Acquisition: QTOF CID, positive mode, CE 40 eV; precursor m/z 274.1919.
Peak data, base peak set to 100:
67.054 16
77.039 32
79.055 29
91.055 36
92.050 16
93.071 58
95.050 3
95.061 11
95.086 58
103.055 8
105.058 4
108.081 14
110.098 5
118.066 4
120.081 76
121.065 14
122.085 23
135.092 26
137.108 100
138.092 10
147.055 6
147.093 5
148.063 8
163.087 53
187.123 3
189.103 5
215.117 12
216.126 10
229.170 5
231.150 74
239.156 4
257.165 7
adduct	[M+H]+
neutral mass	273.1841
fragments	231.150 C14H19N2O+; 163.087 C9H11N2O+; 137.108 C8H13N2+; 120.081 C8H10N+; 95.086 C7H11+; 93.071 C7H9+; 91.055 C7H7+; 77.039 C6H5+
formula	C16H23N3O
rdbe	7
smiles	C1(N)CC2CC(C(=O)Nc3ccc(C(C)C)nc3)CC12
